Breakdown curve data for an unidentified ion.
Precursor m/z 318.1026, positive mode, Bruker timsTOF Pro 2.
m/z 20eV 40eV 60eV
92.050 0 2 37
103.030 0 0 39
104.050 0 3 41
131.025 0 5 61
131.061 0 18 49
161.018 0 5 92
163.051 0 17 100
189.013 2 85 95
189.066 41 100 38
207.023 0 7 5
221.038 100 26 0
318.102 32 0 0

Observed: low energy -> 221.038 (C10H9N2O2S+) base peak; high energy -> 163.051 (C8H7N2O2+) base peak.
adduct	[M+H]+
fragments	221.038 C10H9N2O2S+; 189.066 C10H9N2O2+; 189.013 C9H5N2OS+; 163.051 C8H7N2O2+; 161.018 C8H5N2S+; 131.061 C8H7N2+; 131.025 C7H3N2O+
formula	C14H15N5O2S
smiles	CCn1cnnc1SCc1cn2cccc(C(=O)OC)c2n1
